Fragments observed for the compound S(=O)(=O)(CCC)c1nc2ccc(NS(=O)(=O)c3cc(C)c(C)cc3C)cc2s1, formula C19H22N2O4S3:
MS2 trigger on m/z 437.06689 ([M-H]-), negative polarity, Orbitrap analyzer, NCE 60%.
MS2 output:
| m/z | rel. int. |
|---|---|
| 331.05884 | 32 |
| 267.09619 | 13 |
| 265.08049 | 49 |
| 239.07740 | 100 |
| 233.92297 | 11 |
| 181.03205 | 10 |
| 149.01773 | 16 |
| 148.00974 | 56 |
| 147.00177 | 10 |
| 81.97528 | 12 |
| 63.96198 | 18 |
| 57.97519 | 29 |
